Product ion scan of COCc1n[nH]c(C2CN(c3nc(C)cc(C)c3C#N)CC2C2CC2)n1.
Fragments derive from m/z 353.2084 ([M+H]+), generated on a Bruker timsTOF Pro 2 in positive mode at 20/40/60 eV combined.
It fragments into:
160.0878 (21%)
162.1035 (13%)
198.1038 (14%)
240.1504 (19%)
293.1771 (11%)
321.1831 (9%)
353.2091 (100%)
CCS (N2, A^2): 189.1
